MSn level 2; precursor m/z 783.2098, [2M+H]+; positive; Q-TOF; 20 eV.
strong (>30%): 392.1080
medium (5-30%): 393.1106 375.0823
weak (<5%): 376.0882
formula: C18H18FN3O4S
